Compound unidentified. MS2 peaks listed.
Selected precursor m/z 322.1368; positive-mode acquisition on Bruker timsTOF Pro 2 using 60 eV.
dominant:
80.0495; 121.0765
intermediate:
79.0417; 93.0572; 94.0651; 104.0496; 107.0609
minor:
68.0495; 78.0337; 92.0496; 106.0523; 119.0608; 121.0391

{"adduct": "[M+H]+", "neutral_mass": "321.1289", "precursor_ion": "C16H18F2N3O2+", "fragments": "121.0765 C7H9N2+, 107.0609 C6H7N2+, 94.0651 C6H8N+, 93.0572 C6H7N+, 80.0495 C5H6N+", "formula": "C16H17F2N3O2", "rdbe": "9", "groups": "urea, benzene ring, pyridine, aryl fluoride", "smiles": "n1ccc(CN(C)C(=O)NCCOc2ccc(F)c(F)c2)cc1"}
